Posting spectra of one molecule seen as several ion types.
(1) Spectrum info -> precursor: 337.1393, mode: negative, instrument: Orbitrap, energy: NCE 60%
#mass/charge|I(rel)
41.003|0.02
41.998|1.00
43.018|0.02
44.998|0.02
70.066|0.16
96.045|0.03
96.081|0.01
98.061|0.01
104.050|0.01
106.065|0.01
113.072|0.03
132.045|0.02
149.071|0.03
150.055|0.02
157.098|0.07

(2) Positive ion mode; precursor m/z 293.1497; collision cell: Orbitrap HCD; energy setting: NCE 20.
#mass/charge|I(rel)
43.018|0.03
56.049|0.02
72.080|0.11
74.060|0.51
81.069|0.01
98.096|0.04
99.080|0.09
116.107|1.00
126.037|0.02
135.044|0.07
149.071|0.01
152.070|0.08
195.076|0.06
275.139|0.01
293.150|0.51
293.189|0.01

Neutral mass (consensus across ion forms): 292.1411 from 337.1393 as [M+HCOO]-; 292.1424 from 293.1497 as [M+H]+
Q: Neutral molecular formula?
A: C15H20N2O4
Q: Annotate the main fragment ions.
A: from the [M+HCOO]- precursor, 157.098 C7H13N2O2-, 96.045 C5H6NO-, 70.066 C4H8N-, 41.998 CNO-
Q: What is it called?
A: 3-({[(2,5-dimethyloxolan-3-yl)carbamoyl]amino}methyl)benzoic acid
Q: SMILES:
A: CC1CC(NC(=O)NCc2cccc(C(=O)O)c2)C(C)O1
